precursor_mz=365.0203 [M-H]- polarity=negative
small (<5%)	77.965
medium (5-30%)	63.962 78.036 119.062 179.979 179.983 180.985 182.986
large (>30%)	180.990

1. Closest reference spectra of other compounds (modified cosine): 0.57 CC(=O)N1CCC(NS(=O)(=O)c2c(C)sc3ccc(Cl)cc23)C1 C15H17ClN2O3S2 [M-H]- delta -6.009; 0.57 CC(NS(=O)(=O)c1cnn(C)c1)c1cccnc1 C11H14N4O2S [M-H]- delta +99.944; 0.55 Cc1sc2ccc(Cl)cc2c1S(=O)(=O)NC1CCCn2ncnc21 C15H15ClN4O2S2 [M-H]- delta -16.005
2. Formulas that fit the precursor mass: C13H10N4O7S (+1.5 ppm), C15H20Cl2O2S2 (-1.6 ppm), C14H12ClN4O4P (-2.4 ppm), C16H15ClN2O2S2 (+3.4 ppm), C8H11ClF4N6O2S (-3.6 ppm); 175 CHNOPSFCl formulas within 10 ppm
3. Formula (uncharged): C16H15ClN2O2S2
4. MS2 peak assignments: 179.979 C9H5ClS-, 119.062 C7H7N2-, 78.036 C5H4N-, 77.965 NO2S-, 63.962 O2S-
5. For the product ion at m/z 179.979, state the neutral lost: C7H9N2O2S
6. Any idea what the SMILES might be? Cc1sc2ccc(Cl)cc2c1S(=O)(=O)NC(C)c1ccccn1
7. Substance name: 5-chloro-2-methyl-N-[1-(pyridin-2-yl)ethyl]-1-benzothiophene-3-sulfonamide
8. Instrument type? Bruker timsTOF Pro 2
9. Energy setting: 60 eV
10. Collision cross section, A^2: 176.3
